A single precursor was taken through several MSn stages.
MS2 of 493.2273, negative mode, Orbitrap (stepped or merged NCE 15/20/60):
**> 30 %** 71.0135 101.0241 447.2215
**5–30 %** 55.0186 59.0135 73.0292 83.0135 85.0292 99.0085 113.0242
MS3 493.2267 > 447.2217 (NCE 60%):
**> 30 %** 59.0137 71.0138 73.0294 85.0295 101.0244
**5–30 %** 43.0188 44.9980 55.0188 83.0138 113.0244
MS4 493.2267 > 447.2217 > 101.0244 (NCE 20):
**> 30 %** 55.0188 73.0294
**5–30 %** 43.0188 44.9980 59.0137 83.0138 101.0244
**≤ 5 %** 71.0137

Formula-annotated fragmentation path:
C22H37O12- -(CH2O2)-> C21H35O10- -(C17H30O7)-> C4H5O3-
1. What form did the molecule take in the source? [M+HCOO]-
2. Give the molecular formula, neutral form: C21H36O10
3. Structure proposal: CC1(C)C2CCC(COC3OC(COC4OCC(O)(CO)C4O)C(O)C(O)C3O)C1C2
